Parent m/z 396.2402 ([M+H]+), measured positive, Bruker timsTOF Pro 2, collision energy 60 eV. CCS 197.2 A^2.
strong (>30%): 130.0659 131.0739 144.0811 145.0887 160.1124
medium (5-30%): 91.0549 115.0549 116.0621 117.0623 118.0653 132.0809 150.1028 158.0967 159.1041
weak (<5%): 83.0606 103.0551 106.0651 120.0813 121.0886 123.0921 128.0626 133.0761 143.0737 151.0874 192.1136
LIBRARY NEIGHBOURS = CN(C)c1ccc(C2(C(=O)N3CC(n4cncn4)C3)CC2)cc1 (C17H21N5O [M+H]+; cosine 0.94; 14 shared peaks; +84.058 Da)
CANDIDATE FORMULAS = C22H29N5O2 (+2.0 ppm), C19H39ClNO3P (-6.8 ppm), C19H30F5N3 (-7.8 ppm); 36 CHNOPSFCl formulas within 10 ppm
FORMULA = C22H29N5O2
PRECURSOR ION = C22H30N5O2+
FRAGMENTS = 160.1124 C11H14N+, 158.0967 C11H12N+, 145.0887 C10H11N+, 144.0811 C10H10N+, 132.0809 C9H10N+, 131.0739 C9H9N+, 130.0659 C9H8N+, 118.0653 C8H8N+
SMILES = CC(=O)NC1CN(C(=O)C2(c3ccc(N(C)C)cc3)CC2)CC1c1nccn1C
